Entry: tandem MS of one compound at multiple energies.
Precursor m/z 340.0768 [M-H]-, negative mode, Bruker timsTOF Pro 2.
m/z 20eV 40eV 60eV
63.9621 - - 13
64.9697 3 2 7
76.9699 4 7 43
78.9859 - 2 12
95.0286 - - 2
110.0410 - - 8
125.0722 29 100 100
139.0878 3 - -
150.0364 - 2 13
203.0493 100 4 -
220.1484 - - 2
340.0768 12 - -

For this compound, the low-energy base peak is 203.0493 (C7H11N2O3S-) and the high-energy base peak is 125.0722 (C6H9N2O-).
FRAGMENTS	203.0493 C7H11N2O3S-; 150.0364 C8H5FNO-; 125.0722 C6H9N2O-; 78.9859 CH3O2S-; 76.9699 CHO2S-; 63.9621 O2S-
FORMULA	C14H16FN3O4S
SMILES	CCCc1noc(CS(=O)(=O)CC(=O)Nc2cccc(F)c2)n1
